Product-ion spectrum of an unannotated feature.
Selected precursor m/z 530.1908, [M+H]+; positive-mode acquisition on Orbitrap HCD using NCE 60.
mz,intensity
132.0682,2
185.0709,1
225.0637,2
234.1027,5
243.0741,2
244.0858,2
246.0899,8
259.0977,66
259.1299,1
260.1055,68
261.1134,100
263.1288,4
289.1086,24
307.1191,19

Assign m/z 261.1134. C16H13N4+
What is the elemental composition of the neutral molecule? C28H22F3N7O
Double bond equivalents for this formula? 20
Give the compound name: Nilotinib
Elucidated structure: Cc1cn(-c2cc(NC(=O)c3ccc(C)c(Nc4nccc(-c5cccnc5)n4)c3)cc(C(F)(F)F)c2)cn1
